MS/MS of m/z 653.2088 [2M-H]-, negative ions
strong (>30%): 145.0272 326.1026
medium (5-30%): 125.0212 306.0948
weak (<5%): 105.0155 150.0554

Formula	C16H16F3NO3
Fragments	306.0948 C16H14F2NO3-; 145.0272 C7H4F3-; 125.0212 C7H3F2-
Smiles	O=C(O)C1CC2CCC1N(C(=O)c1ccc(C(F)F)cc1F)C2
Instrument	Bruker timsTOF Pro 2
Collision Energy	60 eV
Ccs	233.0
